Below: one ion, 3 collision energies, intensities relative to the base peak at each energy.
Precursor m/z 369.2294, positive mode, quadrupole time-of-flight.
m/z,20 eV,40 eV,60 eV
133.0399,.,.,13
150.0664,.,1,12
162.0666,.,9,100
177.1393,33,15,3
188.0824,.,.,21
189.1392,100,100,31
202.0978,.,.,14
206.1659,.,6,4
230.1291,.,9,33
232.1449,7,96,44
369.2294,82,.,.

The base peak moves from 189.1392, C12H17N2+, at the lowest energy to 162.0666, C8H8N3O+, at the highest.
ADDUCT: [M+H]+
FRAGMENTS: 232.1449 C13H18N3O+; 230.1291 C13H16N3O+; 202.0978 C11H12N3O+; 189.1392 C12H17N2+; 188.0824 C10H10N3O+; 177.1393 C11H17N2+; 162.0666 C8H8N3O+; 150.0664 C7H8N3O+
FORMULA: C21H28N4O2
NAME: 1-(2-hydroxy-1-phenylethyl)-3-{[6-(4-methylpiperidin-1-yl)pyridin-3-yl]methyl}urea
SMILES: CC1CCN(c2ccc(CNC(=O)NC(CO)c3ccccc3)cn2)CC1
